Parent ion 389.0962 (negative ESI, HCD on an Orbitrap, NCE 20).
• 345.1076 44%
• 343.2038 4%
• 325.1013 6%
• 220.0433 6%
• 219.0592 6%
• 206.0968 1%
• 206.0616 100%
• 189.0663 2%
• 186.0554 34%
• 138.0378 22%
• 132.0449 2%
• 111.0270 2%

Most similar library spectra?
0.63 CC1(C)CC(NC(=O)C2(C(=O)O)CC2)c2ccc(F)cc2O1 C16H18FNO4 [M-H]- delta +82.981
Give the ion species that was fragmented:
[M-H]-
Formulas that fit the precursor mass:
C20H12F2N6O (-1.5 ppm), C14H20ClFN6O2S (-1.6 ppm), C9H20ClF5N6OS (+1.7 ppm), C19H19FN2O4S (-3.8 ppm); 83 CHNOPSFCl formulas within 5 ppm
Composition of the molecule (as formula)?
C19H19FN2O4S
Can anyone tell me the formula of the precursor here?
C19H18FN2O4S-
Top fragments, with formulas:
345.1076 C18H18FN2O2S-, 325.1013 C18H17N2O2S-, 220.0433 C11H10NO2S-, 186.0554 C11H8NO2-, 138.0378 C7H8NS-
Can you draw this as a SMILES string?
O=C(CCC(=O)N1CCc2sccc2C1)NC(C(=O)O)c1ccccc1F
